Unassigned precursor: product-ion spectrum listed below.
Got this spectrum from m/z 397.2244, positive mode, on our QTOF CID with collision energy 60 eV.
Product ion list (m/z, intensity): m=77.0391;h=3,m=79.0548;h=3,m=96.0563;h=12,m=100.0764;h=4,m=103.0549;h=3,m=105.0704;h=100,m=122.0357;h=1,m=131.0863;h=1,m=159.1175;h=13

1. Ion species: [M+H]+
2. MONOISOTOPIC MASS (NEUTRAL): 396.2161
3. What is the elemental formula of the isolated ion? C22H29N4O3+
4. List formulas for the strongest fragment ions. 159.1175 C12H15+; 105.0704 C8H9+; 96.0563 C4H6N3+
5. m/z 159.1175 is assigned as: C12H15+
6. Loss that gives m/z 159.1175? C10H14N4O3
7. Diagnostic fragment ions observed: 100.0764 = methylene-morpholinium, 77.0391 = phenyl
8. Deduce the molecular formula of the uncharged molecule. C22H28N4O3
9. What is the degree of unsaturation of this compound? 11
10. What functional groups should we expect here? amide, benzene ring, morpholine, pyrazole
11. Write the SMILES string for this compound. Cc1cccc(C2(C(=O)Nc3ccn(CC(=O)N4CCOCC4)n3)CCCC2)c1
